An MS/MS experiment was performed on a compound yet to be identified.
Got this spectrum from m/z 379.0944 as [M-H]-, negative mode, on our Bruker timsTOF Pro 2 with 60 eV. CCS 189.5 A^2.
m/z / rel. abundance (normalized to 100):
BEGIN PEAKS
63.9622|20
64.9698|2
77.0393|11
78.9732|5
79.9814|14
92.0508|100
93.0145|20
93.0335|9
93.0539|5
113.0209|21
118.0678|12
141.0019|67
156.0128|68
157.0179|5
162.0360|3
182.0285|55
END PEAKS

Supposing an [M-H]- ion, M works out to 379.0944 + 1.0073 = 380.1017 Da.
Of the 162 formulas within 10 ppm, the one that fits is C18H18F2N2O3S (+2.8 ppm, RDBE 10).
What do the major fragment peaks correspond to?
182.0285 C8H8NO2S-, loss of C10H9F2NO
156.0128 C6H6NO2S-, loss of C12H11F2NO
141.0019 C6H5O2S-, loss of C12H12F2N2O
113.0209 C6H3F2-, loss of C12H14N2O3S
93.0145 C6H2F-, loss of C12H15FN2O3S
92.0508 C6H6N-, loss of C12H11F2NO3S
79.9814 H2NO2S-, loss of C18H15F2NO
77.0393 C6H5-, loss of C12H12F2N2O3S
63.9622 O2S-, loss of C18H17F2N2O
Proposed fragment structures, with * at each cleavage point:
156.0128 *NS(=O)(=O)c1ccccc1
141.0019 *S(=O)(=O)c1ccccc1
113.0209 *c1ccc(F)cc1F
79.9814 *NS(*)(=O)=O
Output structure c1c(F)ccc(C(=O)N2CCC(NS(=O)(=O)c3ccccc3)CC2)c1F, formula C18H18F2N2O3S.
Alternative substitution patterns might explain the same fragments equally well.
